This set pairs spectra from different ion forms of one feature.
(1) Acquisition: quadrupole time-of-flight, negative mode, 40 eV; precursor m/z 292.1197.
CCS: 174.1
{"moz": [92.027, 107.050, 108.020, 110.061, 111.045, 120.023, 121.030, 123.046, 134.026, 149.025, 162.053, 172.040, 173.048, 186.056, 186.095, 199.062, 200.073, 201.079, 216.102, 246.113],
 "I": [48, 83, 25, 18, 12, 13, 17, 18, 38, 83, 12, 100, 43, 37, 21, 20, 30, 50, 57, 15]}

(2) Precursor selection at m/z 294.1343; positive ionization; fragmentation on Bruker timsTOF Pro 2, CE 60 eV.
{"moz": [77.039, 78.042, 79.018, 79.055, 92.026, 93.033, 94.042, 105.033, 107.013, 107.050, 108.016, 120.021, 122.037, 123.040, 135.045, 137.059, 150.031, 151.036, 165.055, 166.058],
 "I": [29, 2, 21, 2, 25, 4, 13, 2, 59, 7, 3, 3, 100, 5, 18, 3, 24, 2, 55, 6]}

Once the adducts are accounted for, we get 293.1270 from 292.1197 as [M-H]-; 293.1270 from 294.1343 as [M+H]+.
{"formula": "C15H19NO5", "fragments": "from the [M-H]- precursor, 216.102 C13H14NO2-, 172.040 C10H6NO2-, 149.025 C8H5O3-, 107.050 C7H7O-, 92.027 C6H4O-", "smiles": "COc1ccc(C(=O)NC2(C(=O)O)CCCC2)c(OC)c1"}
